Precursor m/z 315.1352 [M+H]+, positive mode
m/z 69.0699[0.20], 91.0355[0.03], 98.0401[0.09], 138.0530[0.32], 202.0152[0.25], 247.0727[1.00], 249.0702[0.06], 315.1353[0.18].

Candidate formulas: C12H21F3N2O2S (+1.1 ppm), C11H20F2N2O6 (-3.2 ppm), C12H19ClN6O2 (+6.8 ppm), C11H19N6O3P (+7.3 ppm); 48 CHNOPSFCl formulas within 10 ppm
Based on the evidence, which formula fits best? C12H21F3N2O2S
Which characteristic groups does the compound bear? tertiary amine, sulfonamide, pyrrolidine, trifluoromethyl, prenyl
Structure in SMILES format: CC(C)=CCN1CC(C(F)(F)F)C(S(=O)(=O)N(C)C)C1
Instrument: Bruker timsTOF Pro 2
Energy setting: 20/40/60 eV combined
Collision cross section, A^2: 162.4
